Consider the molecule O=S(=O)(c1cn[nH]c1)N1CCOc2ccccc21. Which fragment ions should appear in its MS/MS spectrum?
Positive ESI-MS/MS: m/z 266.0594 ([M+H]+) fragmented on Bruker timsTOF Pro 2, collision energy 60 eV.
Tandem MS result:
> 30 % | 77.0390; 79.0549; 106.0654; 120.0451
5–30 % | 68.0379; 69.0453; 93.0339; 104.0509; 107.0493; 114.9958; 117.0574; 134.0604
CCS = 158.6
